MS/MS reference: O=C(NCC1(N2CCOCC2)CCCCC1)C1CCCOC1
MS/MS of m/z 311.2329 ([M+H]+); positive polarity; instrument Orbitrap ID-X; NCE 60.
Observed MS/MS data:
Intense [> 30 %] | 112.1125 [C7H14N+], 95.0859 [C7H11+], 88.0760 [C4H10NO+], 85.0650 [C5H9O+], 67.0543 [C5H7+]
Moderate [5–30 %] | 113.0601 [C6H9O2+], 57.0699 [C4H9+]
